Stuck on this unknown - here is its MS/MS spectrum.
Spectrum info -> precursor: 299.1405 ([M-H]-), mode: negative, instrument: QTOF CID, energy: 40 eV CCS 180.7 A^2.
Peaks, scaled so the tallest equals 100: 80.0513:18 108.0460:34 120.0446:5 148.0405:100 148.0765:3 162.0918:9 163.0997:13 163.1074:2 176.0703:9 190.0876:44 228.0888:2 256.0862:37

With [M-H]- as the ion type, we get M = 299.1405 + 1.0073 = 300.1478.
We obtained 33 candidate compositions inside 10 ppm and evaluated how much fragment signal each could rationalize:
C10H20N8OS -1.0 ppm, 100%
C17H20N2O3 +1.3 ppm, 100%
C14H21FN2O4 -2.5 ppm, 99%
Equal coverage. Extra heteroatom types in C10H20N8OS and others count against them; C17H20N2O3 stands (+1.3 ppm, RDBE 9).
Here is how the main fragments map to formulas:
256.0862 C14H12N2O3-, loss of C3H7
190.0876 C11H12NO2-, loss of C6H7NO
148.0405 C8H6NO2-, loss of C9H13NO
108.0460 C6H6NO-, loss of C11H13NO2
80.0513 C5H6N-, loss of C12H13NO3
Taken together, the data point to Cc1cc(O)c(C(C)C)cc1NC(=O)c1ccn(C)c(=O)c1 (C17H20N2O3).
